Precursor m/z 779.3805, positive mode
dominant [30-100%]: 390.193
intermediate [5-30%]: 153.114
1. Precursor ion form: [2M+H]+
2. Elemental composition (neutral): C22H23N5O2
3. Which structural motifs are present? amide; benzene ring; piperidine
4. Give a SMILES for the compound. O=C(NCC(=O)N1CCCCC1c1nc[nH]n1)c1ccc(-c2ccccc2)cc1
5. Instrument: Bruker timsTOF Pro 2
6. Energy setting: 20 eV
7. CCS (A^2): 286.9
